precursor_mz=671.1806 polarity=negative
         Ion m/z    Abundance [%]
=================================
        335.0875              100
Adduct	[2M-H]-
Formula	C16H17FN2O3S
Instrument	Bruker timsTOF Pro 2
Collision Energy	20 eV
Ccs	237.1
